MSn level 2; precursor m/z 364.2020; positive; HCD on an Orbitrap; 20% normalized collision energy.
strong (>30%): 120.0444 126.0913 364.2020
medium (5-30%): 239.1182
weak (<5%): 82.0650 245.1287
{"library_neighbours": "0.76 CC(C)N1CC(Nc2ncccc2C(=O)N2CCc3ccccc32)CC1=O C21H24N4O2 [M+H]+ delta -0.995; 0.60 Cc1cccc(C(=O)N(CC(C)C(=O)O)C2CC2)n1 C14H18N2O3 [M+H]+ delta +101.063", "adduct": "[M+H]+", "formula": "C22H25N3O2", "fragments": "239.1182 C15H15N2O+, 126.0913 C7H12NO+, 120.0444 C7H6NO+", "smiles": "C(CC1CCNC1)C(=O)Nc1ccc(C(=O)N2CCc3ccccc32)cc1"}
